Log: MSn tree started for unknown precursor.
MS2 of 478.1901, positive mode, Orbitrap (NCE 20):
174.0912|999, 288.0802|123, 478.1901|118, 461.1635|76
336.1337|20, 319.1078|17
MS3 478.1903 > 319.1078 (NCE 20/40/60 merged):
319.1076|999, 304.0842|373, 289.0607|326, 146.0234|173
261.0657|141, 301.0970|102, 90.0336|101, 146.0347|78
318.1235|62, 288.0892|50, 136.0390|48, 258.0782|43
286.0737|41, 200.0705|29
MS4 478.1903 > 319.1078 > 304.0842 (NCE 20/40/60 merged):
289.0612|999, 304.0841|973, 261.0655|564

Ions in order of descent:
C25H28N5O3S+ -(C6H13N3S)-> C19H15N2O3+ -(CH3)-> C18H12N2O3+
Adduct: [M+H]+
Formula: C25H27N5O3S
Smiles: COc1ccc2[nH]cc(CCNC(=O)c3cccc(NC(=O)c4nnc(CC(C)C)s4)c3)c2c1
Name: N-(3-{[2-(5-METHOXY-1H-INDOL-3-YL)ETHYL]CARBAMOYL}PHENYL)-5-(2-METHYLPROPYL)-1,3,4-THIADIAZOLE-2-CARBOXAMIDE
